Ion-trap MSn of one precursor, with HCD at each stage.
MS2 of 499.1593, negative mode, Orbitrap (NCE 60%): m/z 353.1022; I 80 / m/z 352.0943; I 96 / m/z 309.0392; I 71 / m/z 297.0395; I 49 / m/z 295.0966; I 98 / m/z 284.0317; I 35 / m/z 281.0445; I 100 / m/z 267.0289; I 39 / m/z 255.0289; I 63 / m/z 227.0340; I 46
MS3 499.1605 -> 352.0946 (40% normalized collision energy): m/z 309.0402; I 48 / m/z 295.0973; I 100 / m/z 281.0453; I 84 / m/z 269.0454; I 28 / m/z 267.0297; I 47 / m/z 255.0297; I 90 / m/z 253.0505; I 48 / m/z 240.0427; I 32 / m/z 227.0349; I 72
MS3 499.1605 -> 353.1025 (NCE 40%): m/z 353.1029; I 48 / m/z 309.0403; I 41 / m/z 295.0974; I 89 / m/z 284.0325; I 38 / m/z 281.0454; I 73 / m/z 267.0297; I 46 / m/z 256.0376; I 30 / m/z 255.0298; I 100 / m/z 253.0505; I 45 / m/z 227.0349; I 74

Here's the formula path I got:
C26H27O10- -(C6H11O4)-> C20H16O6-
C26H27O10- -(C6H10O4)-> C20H17O6-
ADDUCT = [M-H]-
FORMULA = C26H28O10
CLASS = Flavonoids
NP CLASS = Shikimates and Phenylpropanoids / Flavonoids
NAME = Baohuoside II
SMILES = CC(C)=CCc1c(O)cc(O)c2c(=O)c(OC3OC(C)C(O)C(O)C3O)c(-c3ccc(O)cc3)oc12
